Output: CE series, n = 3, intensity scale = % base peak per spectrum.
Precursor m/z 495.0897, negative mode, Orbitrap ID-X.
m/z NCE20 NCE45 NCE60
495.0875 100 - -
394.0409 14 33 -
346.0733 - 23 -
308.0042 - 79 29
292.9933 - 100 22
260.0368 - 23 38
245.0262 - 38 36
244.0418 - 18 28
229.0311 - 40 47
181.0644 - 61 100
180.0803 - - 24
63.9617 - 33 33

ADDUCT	[M-H]-
FRAGMENTS	394.0409 C17H16NO6S2-, 308.0042 C13H10NO4S2-, 292.9933 C13H9O4S2-
FORMULA	C21H24N2O8S2
SMILES	CCC(NS(=O)(=O)c1ccc2c(c1)Cc1cc(S(=O)(=O)NC(CC)C(=O)O)ccc1-2)C(=O)O
